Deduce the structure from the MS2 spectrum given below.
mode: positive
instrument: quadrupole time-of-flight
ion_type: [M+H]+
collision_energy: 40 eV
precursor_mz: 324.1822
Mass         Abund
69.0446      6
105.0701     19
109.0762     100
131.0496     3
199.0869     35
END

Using [M+H]+, the arithmetic 324.1822 - 1.0073 gives 323.1749 Da for M.
Of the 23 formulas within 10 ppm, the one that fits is C18H21N5O (+1.0 ppm, RDBE 11).
Fragment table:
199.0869 C12H11N2O+, loss of C6H11N3
109.0762 C6H9N2+, loss of C12H13N3O
105.0701 C8H9+, loss of C10H13N5O
69.0446 C3H5N2+, loss of C15H17N3O
Conclusion: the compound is CC(C)(NC(=O)c1ccn(CCc2ccccc2)n1)c1ncc[nH]1, formula C18H21N5O.
